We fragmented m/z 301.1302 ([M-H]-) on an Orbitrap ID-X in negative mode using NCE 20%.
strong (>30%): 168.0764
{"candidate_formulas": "C13H20F2N4S (-0.7 ppm), C15H18N4O3 (-1.4 ppm), C10H18F4N4O2 (+2.9 ppm), C8H24ClN6O2P (-4.0 ppm); 17 CHNOPSFCl formulas within 5 ppm", "formula": "C15H18N4O3", "smiles": "CCN(N=Cc1ccc(OC)cc1)c1cc(=O)n(C)c(=O)[nH]1", "name": "4-methoxybenzaldehyde ethyl(1-methyl-2,6-dioxo-1,2,3,6-tetrahydropyrimidin-4-yl)hydrazone"}
